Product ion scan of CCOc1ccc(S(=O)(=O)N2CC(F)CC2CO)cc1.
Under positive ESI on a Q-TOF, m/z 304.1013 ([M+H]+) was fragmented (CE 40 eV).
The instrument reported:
65.0387(128) "C5H5+", 67.0414(22) "C4H5N+", 77.0388(637) "C6H5+", 80.0494(66) "C5H6N+", 81.0337(37) "C5H5O+"
82.0651(306) "C5H8N+", 88.0560(20) "C4H7FN+", 91.0543(463) "C7H7+", 92.0259(48) "C6H4O+", 93.0333(98) "C6H5O+"
93.0695(51) "C7H9+", 95.0496(21) "C6H7O+", 102.0715(778) "C5H9FN+", 103.0542(100) "C8H7+", 109.0284(562)
118.0661(48) "C5H9FNO+", 121.0650(999) "C8H9O+", 137.0596(152), 149.0710(169), 185.0272(166) "C8H9O3S+"
CCS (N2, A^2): 164.1
